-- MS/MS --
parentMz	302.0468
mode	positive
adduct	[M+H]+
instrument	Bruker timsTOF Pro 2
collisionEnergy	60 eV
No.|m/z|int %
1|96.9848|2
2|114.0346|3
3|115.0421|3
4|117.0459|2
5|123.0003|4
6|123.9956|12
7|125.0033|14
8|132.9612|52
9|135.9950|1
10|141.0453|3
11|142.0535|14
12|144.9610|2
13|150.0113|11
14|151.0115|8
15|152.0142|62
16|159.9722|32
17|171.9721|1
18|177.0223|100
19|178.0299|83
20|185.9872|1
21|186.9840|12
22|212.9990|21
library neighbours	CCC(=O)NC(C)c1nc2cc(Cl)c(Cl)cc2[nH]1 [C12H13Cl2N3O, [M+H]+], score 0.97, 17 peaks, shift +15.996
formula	C12H13Cl2N3O2
groups	amide; methoxy; benzene ring; imidazole; aryl chloride
smiles	COCC(=O)NC(C)c1nc2cc(Cl)c(Cl)cc2[nH]1
name	N-[1-(5,6-dichloro-1H-1,3-benzodiazol-2-yl)ethyl]-2-methoxyacetamide
